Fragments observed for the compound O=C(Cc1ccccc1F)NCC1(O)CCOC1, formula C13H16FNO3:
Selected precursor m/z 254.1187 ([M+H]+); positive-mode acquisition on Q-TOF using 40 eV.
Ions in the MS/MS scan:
> [82.0655,6.6]
> [83.0294,6.1]
> [83.0494,47.7]
> [109.0452,100.0]
Collision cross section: 153.9
